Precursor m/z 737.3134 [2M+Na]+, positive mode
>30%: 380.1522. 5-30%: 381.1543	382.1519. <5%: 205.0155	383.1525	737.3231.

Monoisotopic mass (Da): 357.1623. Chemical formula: C18H23N5OS. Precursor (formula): C36H46N10NaO2S2+. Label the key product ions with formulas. 380.1522 C18H23N5NaOS+. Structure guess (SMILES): CC(NC(=O)CSc1nc(N)cc(N)n1)c1ccc2c(c1)CCCC2. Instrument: Bruker timsTOF Pro 2. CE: stepped 20/40/60 eV. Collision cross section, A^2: 261.9.
